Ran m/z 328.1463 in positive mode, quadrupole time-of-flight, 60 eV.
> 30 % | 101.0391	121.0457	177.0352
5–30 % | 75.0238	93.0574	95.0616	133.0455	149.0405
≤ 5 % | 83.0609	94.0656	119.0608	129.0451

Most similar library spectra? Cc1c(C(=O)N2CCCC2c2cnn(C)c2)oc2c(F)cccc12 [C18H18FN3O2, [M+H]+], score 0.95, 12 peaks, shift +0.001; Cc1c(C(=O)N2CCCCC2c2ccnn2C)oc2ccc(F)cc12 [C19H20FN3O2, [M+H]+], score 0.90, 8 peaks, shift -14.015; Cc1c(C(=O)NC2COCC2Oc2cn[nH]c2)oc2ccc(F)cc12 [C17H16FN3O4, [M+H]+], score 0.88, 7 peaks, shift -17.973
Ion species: [M+H]+
Possible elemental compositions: C12H24Cl2FN5 (-0.8 ppm), C15H19F2N3O3 (-1.3 ppm), C18H18FN3O2 (+2.2 ppm), C8H19F2N9OS (-3.4 ppm), C13H24F2NO4P (-6.4 ppm); 41 CHNOPSFCl formulas within 10 ppm
Determine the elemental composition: C18H18FN3O2
Assign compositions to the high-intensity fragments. 177.0352 C10H6FO2+; 149.0405 C9H6FO+; 133.0455 C9H6F+; 121.0457 C8H6F+; 119.0608 C7H7N2+; 101.0391 C8H5+; 94.0656 C6H8N+; 93.0574 C6H7N+
Which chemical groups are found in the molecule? amide, benzene ring, pyrrolidine, furan, pyrazole, aryl fluoride
Structure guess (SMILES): Cc1c(C(=O)N2CCCC2c2cnn(C)c2)oc2ccc(F)cc12
